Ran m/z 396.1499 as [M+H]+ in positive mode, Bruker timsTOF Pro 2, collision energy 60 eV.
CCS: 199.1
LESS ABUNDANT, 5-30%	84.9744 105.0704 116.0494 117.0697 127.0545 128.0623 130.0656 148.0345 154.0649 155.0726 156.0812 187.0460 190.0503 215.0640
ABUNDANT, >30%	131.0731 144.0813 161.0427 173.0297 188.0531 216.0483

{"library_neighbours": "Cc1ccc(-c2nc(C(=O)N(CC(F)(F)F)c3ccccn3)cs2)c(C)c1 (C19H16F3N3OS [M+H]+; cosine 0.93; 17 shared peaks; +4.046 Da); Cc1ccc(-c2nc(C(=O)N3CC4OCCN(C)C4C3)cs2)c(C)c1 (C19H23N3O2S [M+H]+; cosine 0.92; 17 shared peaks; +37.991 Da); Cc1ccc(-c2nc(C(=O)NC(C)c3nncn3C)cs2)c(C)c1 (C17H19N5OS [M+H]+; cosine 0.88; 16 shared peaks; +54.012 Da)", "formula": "C20H21N5O2S", "fragments": "216.0483 C12H10NOS+; 215.0640 C12H11N2S+; 188.0531 C11H10NS+; 173.0297 C10H7NS+; 105.0704 C8H9+", "groups": "amide, lactam, benzene ring, piperazine, pyrazole, thiazole", "smiles": "Cc1ccc(-c2nc(C(=O)N3CCN(c4cnn(C)c4)C(=O)C3)cs2)c(C)c1"}
